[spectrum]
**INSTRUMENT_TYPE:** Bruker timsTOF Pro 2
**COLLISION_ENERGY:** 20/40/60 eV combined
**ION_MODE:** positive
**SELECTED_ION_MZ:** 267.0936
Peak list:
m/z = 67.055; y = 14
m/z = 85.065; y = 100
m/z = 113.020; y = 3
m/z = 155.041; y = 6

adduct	[M+H]+
formula	C13H12F2N2O2
smiles	Fc1ccc(-c2noc(C3CCCCO3)n2)cc1F
